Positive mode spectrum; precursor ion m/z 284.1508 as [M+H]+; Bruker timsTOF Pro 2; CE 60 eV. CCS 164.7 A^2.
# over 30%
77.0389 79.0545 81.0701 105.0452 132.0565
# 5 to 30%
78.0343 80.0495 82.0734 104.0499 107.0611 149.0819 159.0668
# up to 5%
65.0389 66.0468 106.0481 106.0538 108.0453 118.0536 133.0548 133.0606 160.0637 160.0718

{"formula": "C15H17N5O", "groups": "amide; pyridine", "smiles": "c1ncn(-c2ncccc2CNC(=O)C2CC=CCC2)n1"}
